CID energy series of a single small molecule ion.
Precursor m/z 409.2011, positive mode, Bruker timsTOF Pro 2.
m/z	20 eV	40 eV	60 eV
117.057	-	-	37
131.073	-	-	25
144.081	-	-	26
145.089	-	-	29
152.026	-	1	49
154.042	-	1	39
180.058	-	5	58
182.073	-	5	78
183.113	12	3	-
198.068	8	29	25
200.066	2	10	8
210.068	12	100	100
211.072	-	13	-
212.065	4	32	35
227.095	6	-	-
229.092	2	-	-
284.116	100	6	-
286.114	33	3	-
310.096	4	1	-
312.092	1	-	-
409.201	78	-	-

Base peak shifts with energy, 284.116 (C13H19ClN3O2+) first, then 210.068 (C11H13ClNO+) at the top of the ramp.
ADDUCT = [M+H]+
FORMULA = C20H29ClN4O3
NAME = N-{[5-chloro-2-(morpholin-4-yl)phenyl]methyl}-2-{[(cyclopentylmethyl)carbamoyl]amino}acetamide
SMILES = O=C(CNC(=O)NCC1CCCC1)NCc1cc(Cl)ccc1N1CCOCC1
